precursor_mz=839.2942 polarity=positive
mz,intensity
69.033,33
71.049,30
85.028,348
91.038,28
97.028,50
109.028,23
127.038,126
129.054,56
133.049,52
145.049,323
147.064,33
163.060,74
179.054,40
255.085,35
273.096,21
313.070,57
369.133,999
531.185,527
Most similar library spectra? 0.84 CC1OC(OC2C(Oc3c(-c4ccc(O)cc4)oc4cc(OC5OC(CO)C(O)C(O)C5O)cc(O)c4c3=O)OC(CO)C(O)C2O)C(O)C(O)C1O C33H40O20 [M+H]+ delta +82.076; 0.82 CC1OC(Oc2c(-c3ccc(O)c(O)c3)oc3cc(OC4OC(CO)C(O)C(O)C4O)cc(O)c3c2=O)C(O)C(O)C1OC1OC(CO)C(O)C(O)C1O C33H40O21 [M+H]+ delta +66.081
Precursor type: [M+H]+
Suggest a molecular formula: C39H50O20
Present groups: phenol; alcohol; methoxy; glycoside; benzene ring; prenyl
What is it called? Epimedin A1
Q: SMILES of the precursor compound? COc1ccc(-c2oc3c(CC=C(C)C)c(OC4OC(CO)C(O)C(O)C4O)cc(O)c3c(=O)c2OC2OC(C)C(O)C(OC3OC(CO)C(O)C(O)C3O)C2O)cc1
Instrument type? Orbitrap ID-X
Which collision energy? 20% (normalized)
